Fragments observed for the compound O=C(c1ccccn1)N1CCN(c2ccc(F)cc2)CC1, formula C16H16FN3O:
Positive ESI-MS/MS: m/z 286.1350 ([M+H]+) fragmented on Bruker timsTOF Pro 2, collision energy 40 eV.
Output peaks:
tall (> 30 %): 78.0339 | medium (5–30 %): 106.0291,105.0450,149.0716,243.0937,138.0720,175.0873,145.0766 | short (≤ 5 %): 268.1244,136.0563,118.0655
Ion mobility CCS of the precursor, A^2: 164.1
